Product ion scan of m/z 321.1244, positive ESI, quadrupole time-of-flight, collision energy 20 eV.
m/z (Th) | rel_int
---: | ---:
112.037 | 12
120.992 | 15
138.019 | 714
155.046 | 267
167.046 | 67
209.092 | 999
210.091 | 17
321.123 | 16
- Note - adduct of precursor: [M+H]+
- Elemental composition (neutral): C16H17FN2O4
- Label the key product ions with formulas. 209.092 C10H13N2O3+, 167.046 C7H7N2O3+, 138.019 C6H4NO3+
- SMILES: CCC(CNC(=O)c1coc(C(N)=O)c1)Oc1cccc(F)c1
